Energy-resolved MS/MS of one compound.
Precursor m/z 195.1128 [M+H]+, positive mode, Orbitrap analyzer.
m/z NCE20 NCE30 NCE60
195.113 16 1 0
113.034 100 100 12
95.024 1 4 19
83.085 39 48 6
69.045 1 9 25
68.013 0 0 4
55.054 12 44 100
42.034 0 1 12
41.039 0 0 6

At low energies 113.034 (C4H5N2O2+) dominates the spectrum; 55.054 (C4H7+) does so at high energies.
- Identify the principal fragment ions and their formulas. 113.034 C4H5N2O2+, 95.024 C4H3N2O+, 83.085 C6H11+, 69.045 C3H5N2+, 55.054 C4H7+
- Neutral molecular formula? C10H14N2O2
- Which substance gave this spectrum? 1-cyclohexyl-1H-pyrazole-4-carboxylic acid
- Structure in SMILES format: O=C(O)c1cnn(C2CCCCC2)c1
